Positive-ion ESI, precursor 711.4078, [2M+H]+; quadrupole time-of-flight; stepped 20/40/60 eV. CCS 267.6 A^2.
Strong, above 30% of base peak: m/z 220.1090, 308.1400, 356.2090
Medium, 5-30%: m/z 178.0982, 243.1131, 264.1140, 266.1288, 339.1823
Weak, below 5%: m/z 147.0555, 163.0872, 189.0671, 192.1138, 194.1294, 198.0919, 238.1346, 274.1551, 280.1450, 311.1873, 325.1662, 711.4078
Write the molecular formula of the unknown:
C19H25N5O2
Candidate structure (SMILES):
c1(C)cc(CN)cc(NC(=O)C2CCC(=O)N(C)C2c2cnn(C)c2)c1
